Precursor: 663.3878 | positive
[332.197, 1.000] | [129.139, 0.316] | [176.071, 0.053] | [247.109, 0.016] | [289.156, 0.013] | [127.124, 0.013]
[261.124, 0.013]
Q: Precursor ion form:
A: [2M+H]+
Q: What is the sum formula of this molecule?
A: C18H25N3O3
Q: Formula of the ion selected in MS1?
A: C36H51N6O6+
Q: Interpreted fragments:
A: 332.197 C18H26N3O3+; 176.071 C10H10NO2+; 129.139 C7H17N2+
Q: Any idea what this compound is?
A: 3-{4-[2-(2-ethyl-4-methylpiperazin-1-yl)-2-oxoethyl]phenyl}-1,3-oxazolidin-2-one
Q: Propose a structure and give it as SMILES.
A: CCC1CN(C)CCN1C(=O)Cc1ccc(N2CCOC2=O)cc1
Q: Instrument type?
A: Bruker timsTOF Pro 2
Q: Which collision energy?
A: 20/40/60 eV combined
Q: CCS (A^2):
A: 249.3
